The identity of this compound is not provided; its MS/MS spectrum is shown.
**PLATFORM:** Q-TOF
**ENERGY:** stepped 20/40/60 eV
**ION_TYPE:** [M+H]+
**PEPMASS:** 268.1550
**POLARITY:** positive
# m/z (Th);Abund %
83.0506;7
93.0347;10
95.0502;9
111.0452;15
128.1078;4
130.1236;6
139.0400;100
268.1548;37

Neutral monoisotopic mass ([M+H]+): 268.1550 - 1.0073 = 267.1477 Da
Got 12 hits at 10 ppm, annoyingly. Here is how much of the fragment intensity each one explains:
C7H21N7O2S -0.1 ppm, 77%
C14H21NO4 +2.5 ppm, 100%
C12H23F2NOS +3.3 ppm, 77%
C9H22ClN5O2 +5.7 ppm, 73%
C12H18FN5O -6.8 ppm, 24%
Taking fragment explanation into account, C14H21NO4 ranks highest (+2.5 ppm; RDBE 5).
Taking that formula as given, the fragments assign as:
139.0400 C7H7O3+, loss of C7H15NO
130.1236 C7H16NO+, loss of C7H6O3
128.1078 C7H14NO+, loss of C7H8O3
111.0452 C6H7O2+, loss of C8H15NO2
95.0502 C6H7O+, loss of C8H15NO3
93.0347 C6H5O+, loss of C8H17NO3
83.0506 C5H7O+, loss of C9H15NO3
The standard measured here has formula C14H21NO4 and structure C(OCC)C1CCN(Cc2cc(C)c(C(=O)O)o2)C1.
